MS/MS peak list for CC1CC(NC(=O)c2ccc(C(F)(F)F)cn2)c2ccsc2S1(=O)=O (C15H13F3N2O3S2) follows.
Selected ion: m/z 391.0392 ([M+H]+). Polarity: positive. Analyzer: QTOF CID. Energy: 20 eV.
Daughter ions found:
mz: 136.0349 137.0428 156.9787 174.0178 191.0436 201.0048 243.0752 391.0404
abundance: 538 729 193 56 1000 332 50 77
